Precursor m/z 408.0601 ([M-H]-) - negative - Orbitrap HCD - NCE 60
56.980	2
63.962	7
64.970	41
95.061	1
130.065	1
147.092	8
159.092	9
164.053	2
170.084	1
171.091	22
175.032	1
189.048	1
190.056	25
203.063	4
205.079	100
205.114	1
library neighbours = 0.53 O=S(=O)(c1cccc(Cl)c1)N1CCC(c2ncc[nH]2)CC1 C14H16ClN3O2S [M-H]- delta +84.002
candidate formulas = C16H11ClF3N7O (+2.0 ppm), C18H17ClFN3O3S (+2.6 ppm), C18H20ClN3O2S2 (-2.9 ppm), C29H12ClN (+3.8 ppm), C10H21ClFN5O5S2 (+4.2 ppm); 112 CHNOPSFCl formulas within 5 ppm
formula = C18H20ClN3O2S2
precursor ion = C18H19ClN3O2S2-
groups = sulfonamide, benzene ring, thiophene, pyrazole, aryl chloride
name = N-[(4-CHLOROPHENYL)METHYL]-4-(3,4-DIMETHYL-1H-PYRAZOL-5-YL)-2,5-DIMETHYLTHIOPHENE-3-SULFONAMIDE
smiles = Cc1[nH]nc(-c2c(C)sc(C)c2S(=O)(=O)NCc2ccc(Cl)cc2)c1C
